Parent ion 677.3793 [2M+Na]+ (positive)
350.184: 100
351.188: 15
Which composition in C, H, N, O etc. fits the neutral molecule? C19H25N3O2
Instrument: Bruker timsTOF Pro 2
Energy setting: 40 eV
CCS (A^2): 256.4
